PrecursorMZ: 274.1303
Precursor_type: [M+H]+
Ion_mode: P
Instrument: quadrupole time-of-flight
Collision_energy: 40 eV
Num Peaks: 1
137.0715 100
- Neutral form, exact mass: 273.1226
- Composition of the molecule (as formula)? C13H15N5O2
- Write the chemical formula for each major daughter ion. 137.0715 C7H9N2O+
- Inferred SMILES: Cc1nccnc1C(=O)NCc1cc2n(n1)CCCO2
